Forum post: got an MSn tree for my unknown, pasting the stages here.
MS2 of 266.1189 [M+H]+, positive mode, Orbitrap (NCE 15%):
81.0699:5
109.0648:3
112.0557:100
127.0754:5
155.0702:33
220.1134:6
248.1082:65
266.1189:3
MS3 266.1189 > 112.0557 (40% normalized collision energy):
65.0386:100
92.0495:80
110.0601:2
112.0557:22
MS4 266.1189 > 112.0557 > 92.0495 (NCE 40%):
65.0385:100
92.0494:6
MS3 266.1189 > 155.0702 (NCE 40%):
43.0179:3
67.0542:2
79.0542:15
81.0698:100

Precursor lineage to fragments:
C14H17FNO3+ -(C8H10O3)-> C6H7FN+ -(FH)-> C6H6N+
C14H17FNO3+ -(C6H6FN)-> C8H11O3+
- Formula: C14H16FNO3
- Deduced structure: O=C(O)C1CCCCC1C(=O)Nc1ccccc1F
